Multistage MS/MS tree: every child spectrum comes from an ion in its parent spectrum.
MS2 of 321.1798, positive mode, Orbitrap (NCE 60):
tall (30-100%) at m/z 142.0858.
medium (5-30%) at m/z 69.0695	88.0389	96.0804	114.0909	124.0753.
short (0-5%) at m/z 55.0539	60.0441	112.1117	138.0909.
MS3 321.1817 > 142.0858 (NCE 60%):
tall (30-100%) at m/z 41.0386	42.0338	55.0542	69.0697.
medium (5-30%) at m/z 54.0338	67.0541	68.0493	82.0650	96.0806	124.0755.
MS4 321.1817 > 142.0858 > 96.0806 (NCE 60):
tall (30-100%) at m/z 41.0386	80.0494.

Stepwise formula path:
C17H25N2O4+ -(C10H13NO2)-> C7H12NO2+ -(CH2O2)-> C6H10N+
Adduct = [M+H]+
Formula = C17H24N2O4
Smiles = CCOc1ccc(NC(=O)CC(C(=O)O)N2CCCCC2)cc1
